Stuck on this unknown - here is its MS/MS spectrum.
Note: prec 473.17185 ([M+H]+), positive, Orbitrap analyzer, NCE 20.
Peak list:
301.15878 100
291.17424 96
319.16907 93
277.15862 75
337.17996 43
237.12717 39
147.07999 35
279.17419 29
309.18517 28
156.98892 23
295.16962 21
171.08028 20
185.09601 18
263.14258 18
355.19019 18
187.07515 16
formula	C22H30FO8P
smiles	CC1CC2C3CCC4=CC(=O)C=CC4(C)C3(F)C(O)CC2(C)C1(O)C(=O)COP(=O)(O)O
